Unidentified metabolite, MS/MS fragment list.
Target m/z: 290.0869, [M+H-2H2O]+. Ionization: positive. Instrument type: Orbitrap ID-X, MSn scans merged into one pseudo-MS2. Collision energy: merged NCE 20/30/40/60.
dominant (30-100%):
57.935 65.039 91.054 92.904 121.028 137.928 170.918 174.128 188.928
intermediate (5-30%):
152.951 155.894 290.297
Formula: C11H19NO10
Class: Carbohydrates and carbohydrate conjugates
Name: 3,5-Dideoxy-5-((Hydroxyacetyl)amino)-D-glycero-D-galacto-2-nonulosonic Acid
Smiles: C1C(O)C(NC(=O)CO)C(C(O)C(O)CO)OC1(O)C(=O)O
Main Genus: Homo
